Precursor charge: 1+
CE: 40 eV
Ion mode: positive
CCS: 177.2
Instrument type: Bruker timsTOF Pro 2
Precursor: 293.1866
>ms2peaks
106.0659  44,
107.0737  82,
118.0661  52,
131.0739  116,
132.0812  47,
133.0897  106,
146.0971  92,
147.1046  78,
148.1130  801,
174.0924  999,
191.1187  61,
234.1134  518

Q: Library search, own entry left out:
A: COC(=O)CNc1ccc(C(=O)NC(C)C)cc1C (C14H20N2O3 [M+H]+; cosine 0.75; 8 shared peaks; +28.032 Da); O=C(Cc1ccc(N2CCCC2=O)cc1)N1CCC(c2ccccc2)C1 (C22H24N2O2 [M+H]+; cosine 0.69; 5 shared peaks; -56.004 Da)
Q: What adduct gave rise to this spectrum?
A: [M+H]+
Q: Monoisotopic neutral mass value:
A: 292.1787
Q: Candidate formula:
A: C16H24N2O3
Q: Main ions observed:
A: 234.1134 C13H16NO3+; 174.0924 C11H12NO+; 148.1130 C10H14N+; 133.0897 C9H11N+; 131.0739 C9H9N+
Q: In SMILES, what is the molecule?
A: CCC(Nc1ccc(C(=O)NC(C)C)c(C)c1)C(=O)OC
